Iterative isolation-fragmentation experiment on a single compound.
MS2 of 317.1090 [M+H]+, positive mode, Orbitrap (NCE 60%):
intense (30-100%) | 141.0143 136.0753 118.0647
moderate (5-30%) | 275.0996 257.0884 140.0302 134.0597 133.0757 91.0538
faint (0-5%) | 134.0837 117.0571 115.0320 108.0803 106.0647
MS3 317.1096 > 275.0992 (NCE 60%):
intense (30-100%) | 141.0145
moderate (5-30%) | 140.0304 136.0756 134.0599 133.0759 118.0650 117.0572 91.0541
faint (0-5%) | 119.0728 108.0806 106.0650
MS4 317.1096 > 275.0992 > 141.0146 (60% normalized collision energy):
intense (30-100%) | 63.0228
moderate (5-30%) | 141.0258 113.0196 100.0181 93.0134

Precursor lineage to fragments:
C17H15F2N2O2+ -(C2H2O)-> C15H13F2N2O+ -(C8H10N2)-> C7H3F2O+
formula	C17H14F2N2O2
smiles	c1ccc(F)c(C(=O)Nc2ccc3c(c2)N(C(C)=O)CC3)c1F
